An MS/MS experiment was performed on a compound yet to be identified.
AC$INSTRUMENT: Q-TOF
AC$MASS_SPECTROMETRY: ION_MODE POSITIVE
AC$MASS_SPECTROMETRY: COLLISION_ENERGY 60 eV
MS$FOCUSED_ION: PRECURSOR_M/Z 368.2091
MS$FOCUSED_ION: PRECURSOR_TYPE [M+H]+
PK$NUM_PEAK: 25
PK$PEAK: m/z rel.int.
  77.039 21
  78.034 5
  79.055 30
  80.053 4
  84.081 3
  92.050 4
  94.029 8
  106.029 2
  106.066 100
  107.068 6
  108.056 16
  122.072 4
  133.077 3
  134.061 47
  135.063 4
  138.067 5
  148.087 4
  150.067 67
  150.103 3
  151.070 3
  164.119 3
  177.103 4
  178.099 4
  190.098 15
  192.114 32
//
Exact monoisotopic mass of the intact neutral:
367.2008
Report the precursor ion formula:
C20H26N5O2+
Which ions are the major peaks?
192.114 C10H14N3O+; 150.067 C7H8N3O+; 134.061 C8H8NO+; 106.066 C7H8N+; 77.039 C6H5+
Annotate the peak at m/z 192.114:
C10H14N3O+
What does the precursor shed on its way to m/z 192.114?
C10H12N2O
Proposed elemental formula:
C20H25N5O2
Double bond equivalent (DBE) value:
11
Functional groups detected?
amide; aniline nitrogen; morpholine; pyrrolidine; pyrimidine
In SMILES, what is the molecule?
O=C(c1cccn1C1CC1)N1CCOC(c2ccnc(N3CCCC3)n2)C1
Can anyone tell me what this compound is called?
4-(1-cyclopropyl-1H-pyrrole-2-carbonyl)-2-[2-(pyrrolidin-1-yl)pyrimidin-4-yl]morpholine
